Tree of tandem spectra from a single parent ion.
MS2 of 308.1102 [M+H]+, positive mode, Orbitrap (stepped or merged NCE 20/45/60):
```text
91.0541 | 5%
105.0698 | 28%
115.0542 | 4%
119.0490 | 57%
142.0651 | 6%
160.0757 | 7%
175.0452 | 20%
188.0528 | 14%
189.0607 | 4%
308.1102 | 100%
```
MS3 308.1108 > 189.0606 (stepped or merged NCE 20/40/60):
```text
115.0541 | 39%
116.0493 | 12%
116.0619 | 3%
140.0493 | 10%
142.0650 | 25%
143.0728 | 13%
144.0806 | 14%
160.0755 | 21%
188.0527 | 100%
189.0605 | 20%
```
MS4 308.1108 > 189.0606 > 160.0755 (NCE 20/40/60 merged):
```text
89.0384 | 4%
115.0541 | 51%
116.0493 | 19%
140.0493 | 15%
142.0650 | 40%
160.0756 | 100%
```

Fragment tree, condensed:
C19H18NOS+ -(C8H7O)-> C11H11NS+
Formula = C19H17NOS
Smiles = Cc1ccc(C(=O)CSc2cc(C)c3ccccc3n2)cc1
